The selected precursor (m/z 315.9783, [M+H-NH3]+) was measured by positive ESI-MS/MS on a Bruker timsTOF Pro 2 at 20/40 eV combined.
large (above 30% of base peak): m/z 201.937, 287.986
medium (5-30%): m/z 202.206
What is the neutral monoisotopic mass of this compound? 331.9972
What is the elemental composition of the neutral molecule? C12H11BrF2N2O2
What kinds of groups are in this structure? amide; benzene ring; pyrrolidine; aryl fluoride; aryl bromide
SMILES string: FC1CC(C(N)=O)N(C(=O)c2cc(F)cc(Br)c2)C1
